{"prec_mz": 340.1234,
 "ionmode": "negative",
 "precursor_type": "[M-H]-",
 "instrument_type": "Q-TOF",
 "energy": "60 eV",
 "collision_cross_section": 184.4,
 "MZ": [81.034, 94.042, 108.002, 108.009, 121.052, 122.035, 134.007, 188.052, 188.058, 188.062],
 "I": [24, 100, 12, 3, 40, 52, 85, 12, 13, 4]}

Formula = C17H19N5OS
Name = 1-[3-(1,3-benzothiazol-2-yl)piperidin-1-yl]-3-(4H-1,2,4-triazol-3-yl)propan-1-one
Smiles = c12ccccc1sc(C1CCCN(C(=O)CCc3nnc[nH]3)C1)n2
